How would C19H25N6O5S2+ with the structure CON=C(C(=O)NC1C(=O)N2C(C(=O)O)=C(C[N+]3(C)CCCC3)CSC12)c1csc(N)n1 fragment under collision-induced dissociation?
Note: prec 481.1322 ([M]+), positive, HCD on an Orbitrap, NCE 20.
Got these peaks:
strong (>30%): 86.0964 [C5H12N+] 167.0278 [C7H7N2OS+]
medium (5-30%): 112.0216 [C5H6NS+] 139.0327 [C6H7N2S+] 156.0229 [C5H6N3OS+] 241.0397 324.0591 [C12H14N5O2S2+]
weak (<5%): 277.0467
